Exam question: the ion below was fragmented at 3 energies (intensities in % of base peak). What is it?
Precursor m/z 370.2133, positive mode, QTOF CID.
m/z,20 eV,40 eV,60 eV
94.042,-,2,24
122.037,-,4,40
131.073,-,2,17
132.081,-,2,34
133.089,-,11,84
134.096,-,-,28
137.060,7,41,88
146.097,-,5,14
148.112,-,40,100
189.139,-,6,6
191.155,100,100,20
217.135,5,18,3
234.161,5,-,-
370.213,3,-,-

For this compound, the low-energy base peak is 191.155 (C12H19N2+) and the high-energy base peak is 148.112 (C10H14N+).
ADDUCT	[M+H]+
FRAGMENTS	217.135 C13H17N2O+; 191.155 C12H19N2+; 148.112 C10H14N+; 146.097 C10H12N+; 137.060 C8H9O2+; 133.089 C9H11N+; 132.081 C9H10N+; 131.073 C9H9N+
FORMULA	C21H27N3O3
SMILES	COc1cc(CNC(=O)N2CCN(c3cccc(C)c3C)CC2)ccc1O
